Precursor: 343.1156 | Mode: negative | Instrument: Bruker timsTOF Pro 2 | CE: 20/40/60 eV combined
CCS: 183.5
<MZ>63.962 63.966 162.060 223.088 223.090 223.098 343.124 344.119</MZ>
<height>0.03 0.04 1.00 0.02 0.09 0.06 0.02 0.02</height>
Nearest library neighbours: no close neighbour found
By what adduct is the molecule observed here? [M-H]-
Neutral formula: C15H24N2O3S2
Determine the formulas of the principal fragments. 223.090 C11H15N2OS-; 162.060 C6H12NO2S-
Elucidated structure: Cc1ccc(CC(C)NC(=O)N2CCS(=O)(=O)C(C)C2C)s1
